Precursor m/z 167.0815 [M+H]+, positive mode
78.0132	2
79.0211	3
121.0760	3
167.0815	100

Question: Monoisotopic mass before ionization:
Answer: 166.0742
Question: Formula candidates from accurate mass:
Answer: C8H10N2O2 (0.0 ppm)
Question: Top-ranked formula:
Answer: C8H10N2O2
Question: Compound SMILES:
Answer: O=C(O)C1CCn2cncc2C1
Question: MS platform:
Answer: Orbitrap ID-X
Question: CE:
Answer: NCE 20
